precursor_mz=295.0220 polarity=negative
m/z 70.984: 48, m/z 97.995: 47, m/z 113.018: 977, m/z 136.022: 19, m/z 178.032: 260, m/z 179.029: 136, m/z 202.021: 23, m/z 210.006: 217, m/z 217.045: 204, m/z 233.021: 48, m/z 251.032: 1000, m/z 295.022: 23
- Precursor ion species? [M-H]-
- Determine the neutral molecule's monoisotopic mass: 296.0289
- Empirical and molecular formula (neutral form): C12H12N2O3S2
- Annotate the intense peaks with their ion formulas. 251.032 C11H11N2OS2-, 233.021 C11H9N2S2-, 113.018 C4H5N2S-
- What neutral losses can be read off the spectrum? CO2 (carbon dioxide) to 251.032
- Which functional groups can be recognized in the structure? carboxylic acid; amide; thiophene; thiazole
- Report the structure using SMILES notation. Cc1cc(C(=O)NCc2nc(C(=O)O)cs2)c(C)s1
- Structure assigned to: 2-{[(2,5-dimethylthiophen-3-yl)formamido]methyl}-1,3-thiazole-4-carboxylic acid
- Which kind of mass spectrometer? Bruker timsTOF Pro 2
- Energy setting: 20/40/60 eV combined
- CCS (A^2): 173.0
